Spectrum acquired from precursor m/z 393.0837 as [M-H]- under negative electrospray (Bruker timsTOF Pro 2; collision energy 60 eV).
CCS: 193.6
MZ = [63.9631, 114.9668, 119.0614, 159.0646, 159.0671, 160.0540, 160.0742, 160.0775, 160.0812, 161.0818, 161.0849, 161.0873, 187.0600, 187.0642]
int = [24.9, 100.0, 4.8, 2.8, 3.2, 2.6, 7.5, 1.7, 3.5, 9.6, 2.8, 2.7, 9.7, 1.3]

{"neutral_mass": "394.0911", "candidate_formulas": "C17H16F2N4O3S (-0.4 ppm), C19H17ClF2N2O3 (+3.6 ppm), C13H19ClN4O8 (+4.7 ppm), C10H10F4N10O3 (+9.2 ppm), C10H17ClFN10O2P (-9.2 ppm); 200 CHNOPSFCl formulas within 10 ppm", "formula": "C17H16F2N4O3S", "fragments": "159.0671 C8H7N4-, 114.9668 CHF2O2S-, 63.9631 O2S-", "groups": "amide, sulfone, benzene ring, pyrimidine", "smiles": "Cc1[nH]c2ncnc(NC(=O)c3ccc(CS(=O)(=O)C(F)F)cc3)c2c1C"}
